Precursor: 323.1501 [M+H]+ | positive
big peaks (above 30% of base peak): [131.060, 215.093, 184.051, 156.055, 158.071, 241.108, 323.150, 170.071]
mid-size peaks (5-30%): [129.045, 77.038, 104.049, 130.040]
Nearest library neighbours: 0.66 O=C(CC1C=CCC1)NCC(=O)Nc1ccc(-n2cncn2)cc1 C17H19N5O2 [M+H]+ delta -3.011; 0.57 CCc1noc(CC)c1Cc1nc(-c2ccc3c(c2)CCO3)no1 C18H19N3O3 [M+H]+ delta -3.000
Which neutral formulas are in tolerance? C14H23FO7 (+0.1 ppm), C18H18N4O2 (-0.5 ppm), C10H22N6O4S (+1.6 ppm), C13H21F3N4S (-3.3 ppm), C13H18F4N4O (+3.6 ppm); 21 CHNOPSFCl formulas within 5 ppm
Write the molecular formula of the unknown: C18H18N4O2
Assign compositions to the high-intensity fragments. 215.093 C11H11N4O+; 184.051 C10H6N3O+; 158.071 C9H8N3+; 156.055 C9H6N3+; 131.060 C8H7N2+
Substructure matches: benzene ring, furan, imidazole
Translate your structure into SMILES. CC(Cc1ccco1)N1CC(O)=C(c2nc3ccccc3[nH]2)C1=N
Instrument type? Orbitrap ID-X, MSn scans merged into one pseudo-MS2
Which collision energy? stepped or merged NCE 20/40/45/60
